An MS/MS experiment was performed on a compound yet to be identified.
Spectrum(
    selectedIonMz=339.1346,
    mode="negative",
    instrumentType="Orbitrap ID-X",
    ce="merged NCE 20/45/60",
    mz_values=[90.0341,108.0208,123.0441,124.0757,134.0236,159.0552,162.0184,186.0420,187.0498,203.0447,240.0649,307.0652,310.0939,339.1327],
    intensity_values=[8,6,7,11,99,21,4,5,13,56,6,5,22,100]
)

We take [M-H]-, so the intact neutral weighs 339.1346 + 1.0073 = 340.1419 Da.
5 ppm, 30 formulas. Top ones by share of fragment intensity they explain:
C19H20N2O4 -1.3 ppm, 98%
C13H21N6O3P +1.8 ppm, 90%
C12H17FN8O3 +3.3 ppm, 90%
C16H21FN2O5 -4.6 ppm, 96%
best_formula=C19H20N2O4 ppm_error=-1.3 rdbe=11
Key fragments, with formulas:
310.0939 C17H14N2O4-, loss of C2H5
203.0447 C10H7N2O3-, loss of C9H12O
187.0498 C10H7N2O2-, loss of C9H12O2
186.0420 C10H6N2O2-, loss of C9H13O2
159.0552 C9H7N2O-, loss of C10H12O3
123.0441 C7H7O2-, loss of C12H12N2O2
108.0208 C6H4O2-, loss of C13H15N2O2
Output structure CCOc1ccc(-c2n[nH]c(C)c2Oc2cccc(OC)c2)c(O)c1, formula C19H20N2O4.
